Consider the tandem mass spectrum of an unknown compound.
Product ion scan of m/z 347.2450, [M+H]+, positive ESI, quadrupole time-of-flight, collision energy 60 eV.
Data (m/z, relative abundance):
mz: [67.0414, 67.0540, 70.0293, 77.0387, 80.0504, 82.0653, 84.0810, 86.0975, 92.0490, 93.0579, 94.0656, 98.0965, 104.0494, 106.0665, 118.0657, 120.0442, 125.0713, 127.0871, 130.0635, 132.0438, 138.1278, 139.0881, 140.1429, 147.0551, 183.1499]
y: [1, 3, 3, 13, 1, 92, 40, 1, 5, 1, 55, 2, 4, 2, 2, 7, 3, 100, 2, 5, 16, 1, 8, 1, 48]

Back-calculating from [M+H]+, 347.2450 - 1.0073 yields a neutral mass of 346.2377 Da.
Taking C19H30N4O2 from the 16 candidates at 10 ppm (+2.4 ppm error, RDBE 7).
What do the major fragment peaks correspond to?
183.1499 C10H19N2O+, loss of C9H12N2O
140.1429 C9H18N+, loss of C10H13N3O2
138.1278 C9H16N+, loss of C10H15N3O2
127.0871 C6H11N2O+, loss of C13H20N2O
120.0442 C7H6NO+, loss of C12H25N3O
94.0656 C6H8N+, loss of C13H23N3O2
84.0810 C5H10N+, loss of C14H21N3O2
82.0653 C5H8N+, loss of C14H23N3O2
77.0387 C6H5+, loss of C13H26N4O2; phenyl
Fragment-to-structure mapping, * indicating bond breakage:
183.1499 *C(=O)NCC1CCN(CC(C)C)C1
140.1429 *CC1CCN(CC(C)C)C1
138.1278 *CC1CCN(CC(C)C)C1
127.0871 *C(=O)NCC1CCN(*)C1
What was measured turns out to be C(C(C)C)N1CCC(CNC(=O)NCCC(=O)Nc2ccccc2)C1, i.e. C19H30N4O2.
